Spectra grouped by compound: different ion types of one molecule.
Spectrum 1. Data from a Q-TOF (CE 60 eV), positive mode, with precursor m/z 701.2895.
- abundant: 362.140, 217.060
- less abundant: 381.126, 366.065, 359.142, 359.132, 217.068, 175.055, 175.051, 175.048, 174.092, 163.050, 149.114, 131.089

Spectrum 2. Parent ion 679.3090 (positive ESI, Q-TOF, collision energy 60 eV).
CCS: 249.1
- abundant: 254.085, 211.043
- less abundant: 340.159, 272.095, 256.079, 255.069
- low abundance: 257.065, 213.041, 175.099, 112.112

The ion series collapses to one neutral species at 339.1501 from 701.2895 as [2M+Na]+; 339.1509 from 679.3090 as [2M+H]+.
Question: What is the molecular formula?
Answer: C17H25NO4S
Question: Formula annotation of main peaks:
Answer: from the [2M+H]+ precursor, 340.159 C17H26NO4S+, 272.095 C12H18NO4S+, 255.069 C12H15O4S+, 254.085 C12H16NO3S+, 211.043 C10H11O3S+
Question: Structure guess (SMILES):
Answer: CCc1ccc(C(=O)N2CCOCC2(C)CC)cc1S(C)(=O)=O
Question: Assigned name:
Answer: 3-ethyl-4-(4-ethyl-3-methanesulfonylbenzoyl)-3-methylmorpholine
